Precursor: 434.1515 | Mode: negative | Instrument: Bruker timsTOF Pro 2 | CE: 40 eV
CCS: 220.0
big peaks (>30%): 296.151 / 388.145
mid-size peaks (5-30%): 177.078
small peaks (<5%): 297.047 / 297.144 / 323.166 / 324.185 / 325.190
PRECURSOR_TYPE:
[M+HCOO]-
Observed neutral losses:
CH2O2 (formic acid from the adduct) to 388.145
Formula:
C18H23N5O3S
Notes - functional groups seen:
amide, aniline nitrogen, sulfonamide, benzene ring
Proposed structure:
Cc1cc(N2CCCS2(=O)=O)ccc1C(=O)NCc1nnc2n1CCCC2
